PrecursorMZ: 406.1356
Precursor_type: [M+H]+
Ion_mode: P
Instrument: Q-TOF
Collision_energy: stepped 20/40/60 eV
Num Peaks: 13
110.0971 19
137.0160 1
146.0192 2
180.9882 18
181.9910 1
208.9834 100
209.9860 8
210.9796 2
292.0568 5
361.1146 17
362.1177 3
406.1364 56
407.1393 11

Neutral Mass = 405.1278
Formula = C20H24ClN3O2S
Smiles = Cc1ccc2c(Cl)c(C(=O)N3CCC(N4CCCC4C(N)=O)CC3)sc2c1
